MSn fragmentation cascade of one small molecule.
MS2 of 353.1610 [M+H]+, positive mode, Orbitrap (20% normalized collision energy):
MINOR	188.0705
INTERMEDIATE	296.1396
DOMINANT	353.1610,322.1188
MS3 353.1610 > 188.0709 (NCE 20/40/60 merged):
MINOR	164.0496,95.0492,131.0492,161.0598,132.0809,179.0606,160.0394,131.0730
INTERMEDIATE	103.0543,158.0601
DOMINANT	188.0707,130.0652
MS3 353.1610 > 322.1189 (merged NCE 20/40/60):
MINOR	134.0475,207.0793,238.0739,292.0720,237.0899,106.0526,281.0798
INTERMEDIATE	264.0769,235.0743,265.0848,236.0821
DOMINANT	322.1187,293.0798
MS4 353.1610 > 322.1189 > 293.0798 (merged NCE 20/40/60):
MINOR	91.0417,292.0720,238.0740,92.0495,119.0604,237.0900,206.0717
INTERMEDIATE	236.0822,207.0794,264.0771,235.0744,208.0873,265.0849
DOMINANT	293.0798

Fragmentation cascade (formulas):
C19H21N4O3+ -(C8H11N3O)-> C11H10NO2+
C19H21N4O3+ -(CH5N)-> C18H16N3O3+ -(C2H5)-> C16H11N3O3+
FORMULA: C19H20N4O3
CLASS: Organoheterocyclic compounds / Benzodiazepines
SMILES: CNC(=O)N1N=C(c2ccc(N)cc2)c2cc3c(cc2CC1C)OCO3
